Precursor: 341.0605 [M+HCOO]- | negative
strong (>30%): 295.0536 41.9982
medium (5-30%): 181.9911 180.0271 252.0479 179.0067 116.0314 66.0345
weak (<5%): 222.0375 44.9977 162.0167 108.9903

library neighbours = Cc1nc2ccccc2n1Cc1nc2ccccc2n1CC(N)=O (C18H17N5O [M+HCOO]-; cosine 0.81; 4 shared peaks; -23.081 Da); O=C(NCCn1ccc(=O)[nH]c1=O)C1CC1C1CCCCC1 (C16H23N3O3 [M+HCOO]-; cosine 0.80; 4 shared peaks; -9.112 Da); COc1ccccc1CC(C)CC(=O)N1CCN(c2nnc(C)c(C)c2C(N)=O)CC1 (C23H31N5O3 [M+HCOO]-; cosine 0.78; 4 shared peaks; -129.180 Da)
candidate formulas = C10H17ClF4OS (-0.6 ppm), C10H11F3N2O5 (+1.0 ppm), C9H12N8S2 (-1.1 ppm), C15H14ClFO3 (+2.5 ppm), C14H17O3PS (-4.4 ppm); 30 CHNOPSFCl formulas within 5 ppm
formula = C10H11F3N2O5
fragments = 295.0536 C10H10F3N2O5-, 252.0479 C9H9F3NO4-, 179.0067 C8HF2N2O-, 41.9982 CNO-
smiles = O=c1[nH]c(=O)n(C2CC(O)C(CO)O2)cc1C(F)(F)F
name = Trifluridine
instrument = Orbitrap ID-X, MSn scans merged into one pseudo-MS2
collision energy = stepped or merged NCE 15/20/40/60
